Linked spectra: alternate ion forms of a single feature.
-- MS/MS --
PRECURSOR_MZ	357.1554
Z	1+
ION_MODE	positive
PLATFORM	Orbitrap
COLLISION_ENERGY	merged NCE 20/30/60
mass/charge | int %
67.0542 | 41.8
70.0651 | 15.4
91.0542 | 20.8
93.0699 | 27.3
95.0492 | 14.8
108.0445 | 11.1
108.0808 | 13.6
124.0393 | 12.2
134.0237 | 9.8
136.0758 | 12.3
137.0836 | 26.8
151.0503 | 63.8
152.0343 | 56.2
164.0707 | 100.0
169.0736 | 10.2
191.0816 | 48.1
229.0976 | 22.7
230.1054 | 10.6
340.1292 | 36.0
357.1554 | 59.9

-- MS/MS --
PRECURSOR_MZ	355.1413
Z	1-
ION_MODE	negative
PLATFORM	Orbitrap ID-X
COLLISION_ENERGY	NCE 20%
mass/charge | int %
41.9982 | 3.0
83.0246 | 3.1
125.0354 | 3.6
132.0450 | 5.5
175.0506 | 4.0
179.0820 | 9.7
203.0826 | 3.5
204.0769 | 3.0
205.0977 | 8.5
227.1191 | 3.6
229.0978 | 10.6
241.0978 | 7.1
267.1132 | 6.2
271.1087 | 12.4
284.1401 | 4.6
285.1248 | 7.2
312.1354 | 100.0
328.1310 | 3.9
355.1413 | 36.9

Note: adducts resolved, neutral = 356.1481 from 357.1554 as [M+H]+; 356.1486 from 355.1413 as [M-H]-.
FORMULA	C18H20N4O4
FRAGMENTS	from the [M-H]- precursor, 312.1354 C17H18N3O3-; 229.0978 C13H13N2O2-; 205.0977 C11H13N2O2-; 179.0820 C9H11N2O2-; 132.0450 C8H6NO-
SMILES	CC(C)c1cc(C(=O)N2CC3CC2C3c2ocnc2C(N)=O)cc(=O)[nH]1
NAME	5-{2-[2-hydroxy-6-(propan-2-yl)pyridine-4-carbonyl]-2-azabicyclo[2.1.1]hexan-5-yl}-1,3-oxazole-4-carboxamide
